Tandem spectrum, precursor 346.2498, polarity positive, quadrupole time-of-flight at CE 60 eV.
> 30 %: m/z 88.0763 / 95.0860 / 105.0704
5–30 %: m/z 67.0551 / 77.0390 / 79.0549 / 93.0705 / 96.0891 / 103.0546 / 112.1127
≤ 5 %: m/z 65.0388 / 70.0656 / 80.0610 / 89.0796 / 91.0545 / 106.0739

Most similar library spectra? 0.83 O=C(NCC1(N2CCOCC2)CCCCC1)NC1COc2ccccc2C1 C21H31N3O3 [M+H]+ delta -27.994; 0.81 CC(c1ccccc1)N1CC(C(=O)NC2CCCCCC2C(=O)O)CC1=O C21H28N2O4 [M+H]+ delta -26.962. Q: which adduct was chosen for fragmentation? [M+H]+. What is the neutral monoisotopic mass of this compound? 345.2416. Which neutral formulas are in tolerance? C20H31N3O2 (+2.6 ppm), C15H32ClN7 (+5.1 ppm), C13H28FN9O (+7.1 ppm); 14 CHNOPSFCl formulas within 10 ppm. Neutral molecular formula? C20H31N3O2. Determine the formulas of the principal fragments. 112.1127 C7H14N+; 105.0704 C8H9+; 95.0860 C7H11+; 88.0763 C4H10NO+; 67.0551 C5H7+. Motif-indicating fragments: 91.0545 = benzyl/tropylium; 77.0390 = phenyl. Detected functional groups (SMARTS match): tertiary amine; urea; benzene ring; morpholine. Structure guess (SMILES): O=C(NCCc1ccccc1)NCC1(N2CCOCC2)CCCCC1.
